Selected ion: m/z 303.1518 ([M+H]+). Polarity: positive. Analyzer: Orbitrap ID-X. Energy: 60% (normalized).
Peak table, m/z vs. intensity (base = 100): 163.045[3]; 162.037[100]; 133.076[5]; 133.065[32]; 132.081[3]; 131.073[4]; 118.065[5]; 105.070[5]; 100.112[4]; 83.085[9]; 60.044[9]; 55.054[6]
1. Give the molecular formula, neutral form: C17H22N2OS
2. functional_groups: amide; thioether; benzene ring; indole
3. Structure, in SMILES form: Cn1cc(SCC(=O)NC2CCCCC2)c2ccccc21
